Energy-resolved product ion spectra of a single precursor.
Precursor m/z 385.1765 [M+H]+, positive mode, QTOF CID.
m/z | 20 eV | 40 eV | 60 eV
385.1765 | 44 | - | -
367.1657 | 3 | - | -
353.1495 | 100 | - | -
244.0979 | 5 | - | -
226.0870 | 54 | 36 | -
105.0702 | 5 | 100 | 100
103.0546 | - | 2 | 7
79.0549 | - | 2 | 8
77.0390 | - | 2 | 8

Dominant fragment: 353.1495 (C20H21N2O4+) at low energy, 105.0702 (C8H9+) at high energy.
What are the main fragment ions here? 353.1495 C20H21N2O4+, 226.0870 C14H12NO2+, 105.0702 C8H9+
Give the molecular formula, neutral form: C21H24N2O5
Write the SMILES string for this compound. COC1(CNC(=O)c2cccn(Cc3cccc(C)c3)c2=O)CC(C(=O)O)C1
